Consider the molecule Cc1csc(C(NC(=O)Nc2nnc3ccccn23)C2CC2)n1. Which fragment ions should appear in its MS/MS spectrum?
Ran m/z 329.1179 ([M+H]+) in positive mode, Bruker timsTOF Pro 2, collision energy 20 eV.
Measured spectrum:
strong (>30%): 152.053 161.046
medium (5-30%): 169.080
CCS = 176.7
